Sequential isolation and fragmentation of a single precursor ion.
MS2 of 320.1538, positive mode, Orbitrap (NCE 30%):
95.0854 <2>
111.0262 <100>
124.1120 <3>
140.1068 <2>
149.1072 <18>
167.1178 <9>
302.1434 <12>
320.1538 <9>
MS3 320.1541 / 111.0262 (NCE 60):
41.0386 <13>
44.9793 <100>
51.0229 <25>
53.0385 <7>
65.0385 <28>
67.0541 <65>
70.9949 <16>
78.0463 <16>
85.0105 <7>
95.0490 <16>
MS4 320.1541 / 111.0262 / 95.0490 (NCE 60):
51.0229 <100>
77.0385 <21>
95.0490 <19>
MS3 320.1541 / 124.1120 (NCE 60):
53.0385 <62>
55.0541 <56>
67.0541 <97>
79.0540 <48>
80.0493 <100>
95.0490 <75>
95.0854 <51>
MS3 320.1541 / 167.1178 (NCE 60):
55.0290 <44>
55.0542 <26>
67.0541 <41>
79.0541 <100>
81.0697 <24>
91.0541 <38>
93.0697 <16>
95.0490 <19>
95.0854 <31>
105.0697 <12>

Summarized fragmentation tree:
C15H22N5OS+, minus C9H15N5O gives C6H7S+
C15H22N5OS+, minus C7H8N4OS gives C8H14N+
1. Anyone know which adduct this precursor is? [M+H]+
2. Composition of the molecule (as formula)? C15H21N5OS
3. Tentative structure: C12CCC(O)CC1CN(c1nnnn1CCc1cccs1)C2
4. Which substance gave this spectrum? rac-(3aR,5R,7aS)-2-{1-[2-(thiophen-2-yl)ethyl]-1H-1,2,3,4-tetrazol-5-yl}-octahydro-1H-isoindol-5-ol
